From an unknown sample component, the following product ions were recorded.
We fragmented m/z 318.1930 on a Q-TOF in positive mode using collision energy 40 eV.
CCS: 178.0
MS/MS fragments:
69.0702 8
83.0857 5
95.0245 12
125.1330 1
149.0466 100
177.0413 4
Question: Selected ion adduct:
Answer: [M+H]+
Question: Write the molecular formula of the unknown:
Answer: C16H23N5O2
Question: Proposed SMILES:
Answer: CC1CC(C)(C)CCC1NC(=O)Cn1ncn2nccc2c1=O
